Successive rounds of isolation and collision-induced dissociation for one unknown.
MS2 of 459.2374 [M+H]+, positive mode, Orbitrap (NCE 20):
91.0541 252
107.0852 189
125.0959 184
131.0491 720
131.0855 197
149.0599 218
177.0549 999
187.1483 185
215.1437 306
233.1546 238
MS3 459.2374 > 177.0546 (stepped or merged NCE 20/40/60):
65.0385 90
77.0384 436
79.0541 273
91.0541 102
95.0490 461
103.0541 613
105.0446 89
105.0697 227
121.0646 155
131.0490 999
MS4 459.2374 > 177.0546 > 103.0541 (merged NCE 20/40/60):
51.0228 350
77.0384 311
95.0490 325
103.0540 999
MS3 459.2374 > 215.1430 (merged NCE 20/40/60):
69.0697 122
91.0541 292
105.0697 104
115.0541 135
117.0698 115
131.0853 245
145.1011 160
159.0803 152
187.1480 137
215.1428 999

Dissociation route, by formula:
C26H35O7+ -(C16H26O4)-> C10H9O3+ -(C2H2O3)-> C8H7+
C26H35O7+ -(C11H16O6)-> C15H19O+
Formula	C26H34O7
Name	fumagillin
Smiles	C(=O)(C=CC=CC=CC=CC(=O)O)OC1CCC2(CO2)C(C2(C)OC2CC=C(C)C)C1OC
Main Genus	Aspergillus
